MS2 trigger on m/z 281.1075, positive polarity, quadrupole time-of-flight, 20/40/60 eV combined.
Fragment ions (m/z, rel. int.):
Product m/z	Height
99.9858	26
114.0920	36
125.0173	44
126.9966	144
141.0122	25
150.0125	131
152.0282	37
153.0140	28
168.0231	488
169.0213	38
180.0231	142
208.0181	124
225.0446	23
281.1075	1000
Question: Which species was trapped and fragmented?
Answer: [M+H]+
Question: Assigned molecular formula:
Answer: C12H16N4O2S
Question: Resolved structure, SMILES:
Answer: N(C(=O)Cn1cnc2snc(C)c2c1=O)C(C)CC
